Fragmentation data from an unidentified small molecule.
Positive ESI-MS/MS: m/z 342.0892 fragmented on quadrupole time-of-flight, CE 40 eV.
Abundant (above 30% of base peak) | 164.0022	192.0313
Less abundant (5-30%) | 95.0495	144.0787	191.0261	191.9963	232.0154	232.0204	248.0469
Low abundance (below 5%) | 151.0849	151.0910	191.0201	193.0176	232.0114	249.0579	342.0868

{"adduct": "[M+Na]+", "formula": "C15H17N3O3S", "smiles": "CC(=O)Nc1nc(C(=O)N(Cc2ccc(C)o2)C2CC2)cs1"}
